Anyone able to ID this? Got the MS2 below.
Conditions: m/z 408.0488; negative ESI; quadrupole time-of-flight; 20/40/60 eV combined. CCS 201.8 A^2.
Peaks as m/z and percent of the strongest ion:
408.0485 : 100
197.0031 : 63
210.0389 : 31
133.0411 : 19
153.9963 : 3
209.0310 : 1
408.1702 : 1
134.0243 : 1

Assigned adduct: [M-H]-. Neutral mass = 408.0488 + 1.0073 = 409.0561 Da.
Taking C20H15N3O3S2 from the 225 candidates at 10 ppm (+1.4 ppm error, RDBE 15).
Consistent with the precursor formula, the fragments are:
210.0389 C13H8NS-, loss of C7H6N2O3S
197.0031 C7H5N2O3S-, loss of C13H9NS
153.9963 C6H4NO2S-, loss of C14H10N2OS
These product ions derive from c1c(NC(=O)c2cc(-c3cccs3)nc3ccccc23)cccc1S(N)(=O)=O, molecular formula C20H15N3O3S2.
